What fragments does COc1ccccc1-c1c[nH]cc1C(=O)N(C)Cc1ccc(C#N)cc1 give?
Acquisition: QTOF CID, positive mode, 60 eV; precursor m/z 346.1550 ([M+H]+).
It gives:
m/z;RelativeIntensity;ion
89.039;35;C7H5+
102.047;8;C8H6+
116.050;100;C8H6N+
127.055;6;C10H7+
129.058;6;C9H7N+
130.065;5;C9H8N+
142.042;8;
144.082;7;C10H10N+
157.053;13;C10H7NO+
158.060;6;C10H8NO+
172.076;7;C11H10NO+
185.048;85;C11H7NO2+
CCS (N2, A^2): 186.8
